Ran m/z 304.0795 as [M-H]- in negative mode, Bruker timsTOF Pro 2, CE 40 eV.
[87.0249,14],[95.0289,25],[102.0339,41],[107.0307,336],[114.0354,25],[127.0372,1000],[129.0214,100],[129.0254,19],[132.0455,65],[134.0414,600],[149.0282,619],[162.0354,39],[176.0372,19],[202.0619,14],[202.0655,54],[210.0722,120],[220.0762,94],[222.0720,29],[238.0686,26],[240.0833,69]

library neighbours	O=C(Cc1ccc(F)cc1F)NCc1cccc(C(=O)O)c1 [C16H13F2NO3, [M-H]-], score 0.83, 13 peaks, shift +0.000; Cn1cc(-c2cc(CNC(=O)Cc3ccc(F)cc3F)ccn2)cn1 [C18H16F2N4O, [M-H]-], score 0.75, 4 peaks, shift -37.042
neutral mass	305.0863
candidate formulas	C16H13F2NO3 (+1.4 ppm), C9H21FNO5PS (+1.9 ppm), C13H14F3NO4 (-2.3 ppm), C8H18ClF2N5OS (-6.8 ppm); 50 CHNOPSFCl formulas within 10 ppm
formula	C16H13F2NO3
smiles	O=C(Cc1cc(F)ccc1F)NCc1cccc(C(=O)O)c1
